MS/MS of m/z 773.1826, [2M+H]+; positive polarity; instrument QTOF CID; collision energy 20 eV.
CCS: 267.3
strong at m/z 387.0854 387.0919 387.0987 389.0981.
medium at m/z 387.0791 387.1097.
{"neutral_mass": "386.0871", "formula": "C18H18N4O2S2", "precursor_ion": "C36H37N8O4S4+"}
